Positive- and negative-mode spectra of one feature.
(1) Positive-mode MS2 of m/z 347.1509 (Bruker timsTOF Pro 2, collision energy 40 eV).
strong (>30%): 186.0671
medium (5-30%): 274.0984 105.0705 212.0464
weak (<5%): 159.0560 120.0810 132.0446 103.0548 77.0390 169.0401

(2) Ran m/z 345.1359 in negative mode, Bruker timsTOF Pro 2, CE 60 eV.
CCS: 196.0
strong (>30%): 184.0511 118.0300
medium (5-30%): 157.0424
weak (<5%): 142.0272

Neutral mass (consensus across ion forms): 346.1436 from 347.1509 as [M+H]+, 346.1432 from 345.1359 as [M-H]-
Formula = C20H18N4O2
Fragments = from the [M+H]+ precursor, 274.0984 C17H12N3O+, 186.0671 C10H8N3O+, 159.0560 C9H7N2O+, 120.0810 C8H10N+, 105.0705 C8H9+
Smiles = CNC(=O)CC(Nc1ncnc2c1oc1ccccc12)c1ccccc1
